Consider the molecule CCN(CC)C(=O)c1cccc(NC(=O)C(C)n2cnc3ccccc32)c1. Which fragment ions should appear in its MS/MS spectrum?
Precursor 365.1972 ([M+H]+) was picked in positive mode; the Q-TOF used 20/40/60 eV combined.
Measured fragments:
strong (>30%): 119.061 292.108 365.198
medium (5-30%): 91.055 117.057 118.065 120.045 145.077 146.060 174.055 219.150 221.095 249.090
weak (<5%): 220.088 236.118 264.113
